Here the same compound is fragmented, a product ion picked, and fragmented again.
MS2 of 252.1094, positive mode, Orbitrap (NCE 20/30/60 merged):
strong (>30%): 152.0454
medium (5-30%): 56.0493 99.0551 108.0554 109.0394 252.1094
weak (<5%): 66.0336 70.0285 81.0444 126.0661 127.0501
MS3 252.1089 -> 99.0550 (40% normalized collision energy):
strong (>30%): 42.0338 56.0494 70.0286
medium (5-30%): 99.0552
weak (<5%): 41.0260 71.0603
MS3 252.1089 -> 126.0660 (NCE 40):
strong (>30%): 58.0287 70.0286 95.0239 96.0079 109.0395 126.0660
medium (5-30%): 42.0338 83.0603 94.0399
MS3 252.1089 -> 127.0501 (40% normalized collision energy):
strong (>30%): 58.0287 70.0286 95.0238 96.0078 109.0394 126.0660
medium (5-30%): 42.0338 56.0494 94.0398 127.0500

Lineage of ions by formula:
C10H14N5O3+ -(C6H7N3O2)-> C4H7N2O+
C10H14N5O3+ -(C5H6N2O2)-> C5H8N3O+
C10H14N5O3+ -(C5H7N3O)-> C5H7N2O2+
How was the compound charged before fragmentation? [M+H]+. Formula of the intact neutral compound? C10H13N5O3. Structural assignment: COc1nccc(NC(=O)N2CCNC(=O)C2)n1.
